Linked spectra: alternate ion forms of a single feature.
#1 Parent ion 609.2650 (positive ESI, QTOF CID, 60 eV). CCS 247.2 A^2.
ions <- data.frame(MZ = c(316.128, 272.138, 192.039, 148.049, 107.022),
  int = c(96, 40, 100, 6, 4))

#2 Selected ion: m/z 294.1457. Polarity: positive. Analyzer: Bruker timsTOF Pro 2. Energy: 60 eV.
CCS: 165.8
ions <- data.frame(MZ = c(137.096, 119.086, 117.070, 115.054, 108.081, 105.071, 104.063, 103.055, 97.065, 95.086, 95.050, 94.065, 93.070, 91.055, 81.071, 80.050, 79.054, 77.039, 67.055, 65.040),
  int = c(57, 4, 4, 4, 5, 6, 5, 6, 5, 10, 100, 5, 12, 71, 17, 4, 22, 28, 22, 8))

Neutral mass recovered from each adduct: 293.1379 from 609.2650 as [2M+Na]+, 293.1384 from 294.1457 as [M+H]+.
{"formula": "C14H19N3O4", "fragments": "from the [2M+Na]+ precursor, 316.128 C14H19N3NaO4+; 272.138 C13H19N3NaO2+; 192.039 C6H7N3NaO3+; 148.049 C5H7N3NaO+; 107.022 C3H4N2NaO+", "smiles": "Cc1nn(CC(=O)N2CC3(CCCO3)C2C2CC2)c(=O)o1", "name": "3-(2-{1-cyclopropyl-5-oxa-2-azaspiro[3.4]octan-2-yl}-2-oxoethyl)-5-methyl-2,3-dihydro-1,3,4-oxadiazol-2-one"}
